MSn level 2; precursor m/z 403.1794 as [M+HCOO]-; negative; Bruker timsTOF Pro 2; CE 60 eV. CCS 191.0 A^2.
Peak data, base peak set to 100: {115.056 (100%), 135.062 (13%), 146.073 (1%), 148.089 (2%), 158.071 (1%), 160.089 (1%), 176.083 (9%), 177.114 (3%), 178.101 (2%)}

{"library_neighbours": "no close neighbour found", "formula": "C19H23FN4O2", "smiles": "Cc1nnc(C2CC(O)C(CNC(=O)CC=Cc3ccccc3F)C2)[nH]1"}
